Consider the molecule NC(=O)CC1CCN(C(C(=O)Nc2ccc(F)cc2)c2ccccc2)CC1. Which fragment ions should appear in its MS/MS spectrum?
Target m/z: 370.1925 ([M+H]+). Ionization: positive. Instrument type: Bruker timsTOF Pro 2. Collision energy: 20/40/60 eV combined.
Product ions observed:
	231.1497, 999 "C14H19N2O+"
	370.1936, 965 "C21H25FN3O2+"
	200.0874, 451 "C13H11FN+"
	150.0354, 406 "C8H5FNO+"
	122.0404, 272 "C7H5FN+"
	126.0918, 148 "C7H12NO+"
	95.0295, 112 "C6H4F+"
	91.0547, 101 "C7H7+"
	143.1185, 87 "C7H15N2O+"
	82.0659, 75 "C5H8N+"
	228.0824, 51 "C14H11FNO+"
